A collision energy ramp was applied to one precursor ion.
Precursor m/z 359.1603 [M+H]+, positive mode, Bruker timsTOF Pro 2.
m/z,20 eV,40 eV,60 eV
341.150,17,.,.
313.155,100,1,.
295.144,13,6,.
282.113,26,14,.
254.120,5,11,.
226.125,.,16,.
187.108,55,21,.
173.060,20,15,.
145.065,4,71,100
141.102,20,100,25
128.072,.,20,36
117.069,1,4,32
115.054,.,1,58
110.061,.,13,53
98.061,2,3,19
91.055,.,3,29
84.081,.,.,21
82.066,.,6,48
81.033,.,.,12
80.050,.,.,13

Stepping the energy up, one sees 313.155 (C18H21N2O3+) lose its lead to 145.065 (C10H9O+).
Question: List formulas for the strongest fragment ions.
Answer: 341.150 C19H21N2O4+, 313.155 C18H21N2O3+, 295.144 C18H19N2O2+, 282.113 C17H16NO3+, 254.120 C16H16NO2+, 226.125 C15H16NO+, 187.108 C8H15N2O3+, 173.060 C11H9O2+
Question: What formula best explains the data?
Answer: C19H22N2O5
Question: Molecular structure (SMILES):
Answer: CNC(=O)C1CCC(C(=O)O)N(C(=O)Cc2coc3ccc(C)cc23)C1
